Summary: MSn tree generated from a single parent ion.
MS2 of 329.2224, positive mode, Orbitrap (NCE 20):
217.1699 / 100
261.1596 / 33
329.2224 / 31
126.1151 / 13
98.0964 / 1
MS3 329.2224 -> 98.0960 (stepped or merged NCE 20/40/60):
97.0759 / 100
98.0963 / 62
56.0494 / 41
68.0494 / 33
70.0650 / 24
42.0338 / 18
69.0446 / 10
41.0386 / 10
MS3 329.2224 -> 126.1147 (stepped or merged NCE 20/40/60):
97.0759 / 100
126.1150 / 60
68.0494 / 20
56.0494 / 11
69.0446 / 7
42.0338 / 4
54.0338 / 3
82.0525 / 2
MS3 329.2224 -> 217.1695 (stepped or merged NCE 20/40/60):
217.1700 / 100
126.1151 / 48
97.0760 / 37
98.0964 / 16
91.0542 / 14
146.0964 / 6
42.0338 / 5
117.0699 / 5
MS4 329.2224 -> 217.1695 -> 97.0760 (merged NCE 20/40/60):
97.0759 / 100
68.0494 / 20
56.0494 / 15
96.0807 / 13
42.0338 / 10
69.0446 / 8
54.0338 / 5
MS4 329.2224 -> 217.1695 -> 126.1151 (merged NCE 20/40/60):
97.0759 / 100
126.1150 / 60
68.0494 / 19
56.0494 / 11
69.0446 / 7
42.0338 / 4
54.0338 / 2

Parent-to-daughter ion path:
C20H29N2O2+ -(C14H17NO2)-> C6H12N+
C20H29N2O2+ -(C13H15O2)-> C7H14N2+
C20H29N2O2+ -(C6H8O2)-> C14H21N2+ -(C9H12)-> C5H9N2+
C20H29N2O2+ -(C6H8O2)-> C14H21N2+ -(C7H7)-> C7H14N2+
Note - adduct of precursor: [M+H]+. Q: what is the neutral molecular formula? C20H28N2O2. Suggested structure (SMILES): O=C(OC1CCCC1)N1CCN(C2CC2)CC1Cc1ccccc1.
